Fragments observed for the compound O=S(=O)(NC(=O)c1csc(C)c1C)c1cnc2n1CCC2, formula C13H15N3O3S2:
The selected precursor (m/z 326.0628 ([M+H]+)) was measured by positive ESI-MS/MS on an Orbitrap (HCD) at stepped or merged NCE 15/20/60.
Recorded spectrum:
58.9948;14
67.0540;2
111.0260;23 [C6H7S+]
139.0209;100 [C7H7OS+]
189.0326;2
326.0631;7 [C13H16N3O3S2+]
